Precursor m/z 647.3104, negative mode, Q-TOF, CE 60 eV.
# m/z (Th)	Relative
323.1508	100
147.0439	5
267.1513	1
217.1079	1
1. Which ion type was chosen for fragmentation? [2M-H]-
2. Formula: C18H20N4O2
3. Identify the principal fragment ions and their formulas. 323.1508 C18H19N4O2-
4. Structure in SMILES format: CC1COC(c2ccccc2)CN1Cc1cc(=O)n2nccc2[nH]1
5. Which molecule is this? rac-5-{[(2R,5S)-5-methyl-2-phenylmorpholin-4-yl]methyl}-4H,7H-pyrazolo[1,5-a]pyrimidin-7-one
